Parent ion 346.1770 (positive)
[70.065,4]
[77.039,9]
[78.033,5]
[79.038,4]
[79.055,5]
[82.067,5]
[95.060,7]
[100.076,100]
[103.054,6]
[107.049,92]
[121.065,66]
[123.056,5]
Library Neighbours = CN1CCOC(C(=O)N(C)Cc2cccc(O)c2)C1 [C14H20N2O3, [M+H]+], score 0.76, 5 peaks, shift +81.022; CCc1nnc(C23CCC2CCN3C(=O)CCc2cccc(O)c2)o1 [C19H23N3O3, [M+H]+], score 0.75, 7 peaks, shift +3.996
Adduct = [M+H]+
Neutral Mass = 345.1689
Candidate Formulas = C9H25FN7O4P (+2.2 ppm), C18H23N3O4 (+2.5 ppm), C15H27N3O4S (-7.3 ppm), C12H28ClN3O6 (+8.9 ppm), C15H25ClFN5O (-10.0 ppm); 48 CHNOPSFCl formulas within 10 ppm
Formula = C18H23N3O4
Smiles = CCc1noc(C2(NC(=O)CCc3ccccc3O)CCOCC2)n1
Name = N-[4-(3-ethyl-1,2,4-oxadiazol-5-yl)oxan-4-yl]-3-(2-hydroxyphenyl)propanamide
Instrument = Bruker timsTOF Pro 2
Collision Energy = 40 eV
Ccs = 175.7
